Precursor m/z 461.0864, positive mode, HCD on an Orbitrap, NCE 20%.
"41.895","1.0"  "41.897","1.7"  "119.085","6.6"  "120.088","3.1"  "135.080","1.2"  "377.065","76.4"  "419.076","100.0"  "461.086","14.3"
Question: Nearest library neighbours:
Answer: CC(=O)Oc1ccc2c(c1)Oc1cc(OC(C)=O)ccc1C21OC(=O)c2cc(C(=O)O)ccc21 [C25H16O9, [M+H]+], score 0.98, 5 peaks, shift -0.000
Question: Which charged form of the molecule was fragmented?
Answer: [M+H]+
Question: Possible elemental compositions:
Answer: C25H16O9 (-0.7 ppm), C12H21ClN6O9S (+2.6 ppm), C14H18F2N2O13 (+3.1 ppm), C19H12ClF3N8O (+3.6 ppm), C26H18ClFN2OS (-4.6 ppm); 212 CHNOPSFCl formulas within 5 ppm
Question: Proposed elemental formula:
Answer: C25H16O9
Question: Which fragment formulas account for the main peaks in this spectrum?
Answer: 419.076 C23H15O8+, 377.065 C21H13O7+
Question: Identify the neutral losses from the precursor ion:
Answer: C2H2O (ketene) to 419.076
Question: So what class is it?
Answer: 1-benzopyrans
Question: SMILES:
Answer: CC(=O)Oc1ccc2c(c1)Oc1cc(OC(C)=O)ccc1C21OC(=O)c2ccc(C(=O)O)cc21
Question: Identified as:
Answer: 6-Carboxyfluorescein diacetate
